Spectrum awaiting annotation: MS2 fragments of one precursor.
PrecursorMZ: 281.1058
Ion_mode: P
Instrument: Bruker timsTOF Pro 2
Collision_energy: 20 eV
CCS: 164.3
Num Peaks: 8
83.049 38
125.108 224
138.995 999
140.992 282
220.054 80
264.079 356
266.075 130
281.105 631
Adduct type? [M+H]+. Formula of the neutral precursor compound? C14H17ClN2O2. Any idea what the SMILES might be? NC(=O)CC1CCN(C(=O)c2cccc(Cl)c2)CC1.
